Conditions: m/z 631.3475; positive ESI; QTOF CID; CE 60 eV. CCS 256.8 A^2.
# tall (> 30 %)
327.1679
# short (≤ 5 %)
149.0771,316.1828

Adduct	[2M+Na]+
Formula	C17H24N2O3
